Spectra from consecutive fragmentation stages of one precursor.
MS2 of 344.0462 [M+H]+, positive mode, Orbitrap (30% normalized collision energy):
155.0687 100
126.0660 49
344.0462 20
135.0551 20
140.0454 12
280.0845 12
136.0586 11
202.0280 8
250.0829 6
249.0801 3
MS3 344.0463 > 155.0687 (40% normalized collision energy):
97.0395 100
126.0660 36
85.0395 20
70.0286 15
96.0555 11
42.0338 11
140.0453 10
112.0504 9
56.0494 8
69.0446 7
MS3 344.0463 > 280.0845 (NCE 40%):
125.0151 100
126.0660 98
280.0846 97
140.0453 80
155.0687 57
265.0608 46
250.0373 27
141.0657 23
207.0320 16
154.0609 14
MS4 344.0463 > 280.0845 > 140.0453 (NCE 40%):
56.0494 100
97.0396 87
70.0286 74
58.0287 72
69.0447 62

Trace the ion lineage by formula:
C13H15ClN3O4S+ -(C7H6ClO2S)-> C6H9N3O2+
{"formula": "C13H14ClN3O4S", "smiles": "COc1ncc(NS(=O)(=O)Cc2cccc(Cl)c2)c(OC)n1", "name": "1-(3-chlorophenyl)-N-(2,4-dimethoxypyrimidin-5-yl)methanesulfonamide"}
